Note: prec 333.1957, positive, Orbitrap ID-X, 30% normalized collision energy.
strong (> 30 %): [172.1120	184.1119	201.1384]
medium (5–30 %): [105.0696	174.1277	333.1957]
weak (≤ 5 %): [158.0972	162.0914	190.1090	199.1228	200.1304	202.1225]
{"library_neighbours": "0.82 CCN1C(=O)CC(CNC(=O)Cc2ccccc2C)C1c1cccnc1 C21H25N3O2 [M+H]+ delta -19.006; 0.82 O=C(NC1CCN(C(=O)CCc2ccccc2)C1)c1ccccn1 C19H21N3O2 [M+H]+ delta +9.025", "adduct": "[M+H]+", "candidate_formulas": "C14H25F5N2O (-0.8 ppm), C22H24N2O (-1.3 ppm), C17H24F4N2 (+2.6 ppm), C9H23F3N8O2 (-3.6 ppm); 11 CHNOPSFCl formulas within 5 ppm", "formula": "C22H24N2O", "fragments": "201.1384 C13H17N2+; 200.1304 C13H16N2+; 184.1119 C13H14N+; 174.1277 C12H16N+; 172.1120 C12H14N+; 105.0696 C8H9+", "smiles": "CCn1cc2c3c(cccc31)CN(C(=O)Cc1ccccc1C)CC2", "name": "1-(1-ETHYL-1,3,4,6-TETRAHYDRO-5H-AZEPINO[5,4,3-CD]INDOL-5-YL)-2-(2-METHYLPHENYL)-1-ETHANONE"}
